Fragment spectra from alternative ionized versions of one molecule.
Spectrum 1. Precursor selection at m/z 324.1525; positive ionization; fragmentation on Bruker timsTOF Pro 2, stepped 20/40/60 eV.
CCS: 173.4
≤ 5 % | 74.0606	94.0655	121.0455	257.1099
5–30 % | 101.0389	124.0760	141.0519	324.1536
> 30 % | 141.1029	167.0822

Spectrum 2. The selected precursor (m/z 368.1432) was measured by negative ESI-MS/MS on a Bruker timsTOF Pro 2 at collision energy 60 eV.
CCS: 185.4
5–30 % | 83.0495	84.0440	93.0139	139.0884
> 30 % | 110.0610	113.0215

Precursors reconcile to 323.1452 from 324.1525 as [M+H]+; 323.1450 from 368.1432 as [M+HCOO]-.
Formula: C16H19F2N3O2
Fragments: from the [M+HCOO]- precursor, 113.0215 C6H3F2-, 110.0610 C6H8NO-, 93.0139 C6H2F-, 84.0440 C4H6NO-, 83.0495 C5H7O-
Smiles: CC(NC(=O)N1CC(NC(=O)C2CC2)C1)c1cccc(F)c1F
